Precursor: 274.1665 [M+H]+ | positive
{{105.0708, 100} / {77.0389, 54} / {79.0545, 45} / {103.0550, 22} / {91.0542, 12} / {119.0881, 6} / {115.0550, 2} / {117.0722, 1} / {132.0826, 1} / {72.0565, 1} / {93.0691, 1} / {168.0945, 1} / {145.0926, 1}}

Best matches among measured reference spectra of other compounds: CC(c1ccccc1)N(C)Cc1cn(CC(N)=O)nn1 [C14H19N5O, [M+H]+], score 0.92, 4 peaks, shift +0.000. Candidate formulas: C6H21ClFN9 (-0.1 ppm), C14H19N5O (+1.0 ppm), C11H20FN5O2 (-3.2 ppm), C13H23NO5 (+5.9 ppm); 9 CHNOPSFCl formulas within 10 ppm. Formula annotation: C14H19N5O. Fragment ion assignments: 91.0542 C7H7+, 79.0545 C6H7+, 77.0389 C6H5+. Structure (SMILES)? Cc1cccc(C(C)(C)CNC(=O)Cn2cnnn2)c1. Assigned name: N-[2-methyl-2-(3-methylphenyl)propyl]-2-(1H-1,2,3,4-tetrazol-1-yl)acetamide. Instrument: Bruker timsTOF Pro 2. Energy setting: 60 eV. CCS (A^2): 167.9.
